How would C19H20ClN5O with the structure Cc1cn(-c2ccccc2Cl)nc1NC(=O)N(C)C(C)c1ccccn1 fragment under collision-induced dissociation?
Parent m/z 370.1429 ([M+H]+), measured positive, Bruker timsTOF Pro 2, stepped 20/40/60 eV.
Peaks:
- 30-100%: 137.108 234.044
- 5-30%: 106.066 130.066 155.061
- 0-5%: 131.074 138.012 163.087 164.027 191.039 199.075
Ion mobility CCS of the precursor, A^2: 186.9
